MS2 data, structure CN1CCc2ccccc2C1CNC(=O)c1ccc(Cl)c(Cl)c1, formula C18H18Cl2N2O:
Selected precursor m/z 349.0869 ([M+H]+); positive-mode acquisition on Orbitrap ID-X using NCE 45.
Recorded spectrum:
160.1118 | 100%; 146.0962 | 80%; 172.9555 | 28%; 44.0493 | 9%; 131.0853 | 8%; 145.0884 | 8%; 117.0696 | 7%; 129.0696 | 5%; 349.0871 | 2%
